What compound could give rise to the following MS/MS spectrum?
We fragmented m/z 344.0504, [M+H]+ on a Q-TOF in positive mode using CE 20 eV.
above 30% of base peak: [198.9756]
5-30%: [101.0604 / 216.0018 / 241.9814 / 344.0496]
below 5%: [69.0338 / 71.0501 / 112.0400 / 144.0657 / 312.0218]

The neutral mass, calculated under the [M+H]+ assumption, is 344.0504 - 1.0073 = 343.0431 Da.
The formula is C14H18BrNO4 (+3.5 ppm, RDBE 6).
Assigned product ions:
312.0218 C13H15BrNO3+, loss of methanol (CH4O)
241.9814 C9H9BrNO2+, loss of C5H10O2
216.0018 C8H11BrNO+, loss of C6H8O3
198.9756 C8H8BrO+, loss of C6H11NO3
112.0400 C5H6NO2+, loss of C9H13BrO2
101.0604 C5H9O2+, loss of C9H10BrNO2
71.0501 C4H7O+, loss of C10H12BrNO3
Explained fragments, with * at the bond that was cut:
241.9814 *C(=O)NCc1cc(Br)cc(OC)c1
216.0018 *NCc1cc(Br)cc(OC)c1
198.9756 *Cc1cc(Br)cc(OC)c1
112.0400 *NC(=O)C1(*)CCOC1
Result: N-[(3-bromo-5-methoxyphenyl)methyl]-3-methoxyoxolane-3-carboxamide | C14H18BrNO4 | COc1cc(Br)cc(CNC(=O)C2(OC)CCOC2)c1
